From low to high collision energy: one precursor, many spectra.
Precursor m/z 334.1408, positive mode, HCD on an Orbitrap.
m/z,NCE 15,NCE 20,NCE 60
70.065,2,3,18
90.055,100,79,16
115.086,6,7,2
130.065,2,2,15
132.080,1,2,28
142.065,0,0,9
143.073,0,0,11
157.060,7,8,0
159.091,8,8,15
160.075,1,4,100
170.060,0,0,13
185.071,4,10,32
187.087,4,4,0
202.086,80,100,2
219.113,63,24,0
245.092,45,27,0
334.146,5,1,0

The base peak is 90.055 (C3H8NO2+) when the collision energy is low and 160.075 (C10H10NO+) when it is high.
ADDUCT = [M+H]+
FRAGMENTS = 245.092 C13H13N2O3+, 219.113 C12H15N2O2+, 202.086 C12H12NO2+, 185.071 C11H9N2O+, 170.060 C11H8NO+, 160.075 C10H10NO+, 159.091 C10H11N2+, 143.073 C10H9N+
FORMULA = C16H19N3O5
SMILES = C(=O)(OC)C(Cc1c[nH]c2ccccc12)NC(=O)NCC(=O)OC
